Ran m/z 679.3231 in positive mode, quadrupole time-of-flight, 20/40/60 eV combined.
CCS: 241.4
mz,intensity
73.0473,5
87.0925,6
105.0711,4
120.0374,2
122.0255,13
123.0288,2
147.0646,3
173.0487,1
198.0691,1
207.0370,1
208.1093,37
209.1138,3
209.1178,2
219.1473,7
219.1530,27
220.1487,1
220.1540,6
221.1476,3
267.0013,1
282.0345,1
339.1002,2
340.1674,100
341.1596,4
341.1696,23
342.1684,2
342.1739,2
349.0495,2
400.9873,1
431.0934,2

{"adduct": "[2M+H]+", "formula": "C19H21N3O3", "groups": "amide, benzene ring, pyridine, piperazine", "smiles": "Cc1cccc(CC(=O)N2CCN(C(=O)c3ccc(=O)[nH]c3)CC2)c1"}
